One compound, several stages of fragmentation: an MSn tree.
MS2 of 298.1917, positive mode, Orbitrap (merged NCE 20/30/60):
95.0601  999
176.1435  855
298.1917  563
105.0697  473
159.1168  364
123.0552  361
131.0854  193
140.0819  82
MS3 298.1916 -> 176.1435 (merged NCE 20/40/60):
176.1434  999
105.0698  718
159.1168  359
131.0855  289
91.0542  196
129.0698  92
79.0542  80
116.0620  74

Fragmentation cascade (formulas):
C18H24N3O+ -(C6H6N2O)-> C12H18N+
Q: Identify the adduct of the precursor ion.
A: [M+H]+
Q: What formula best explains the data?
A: C18H23N3O
Q: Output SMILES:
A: c1(C2CCCCN2C(=O)Cc2ccn(C)n2)ccc(C)cc1
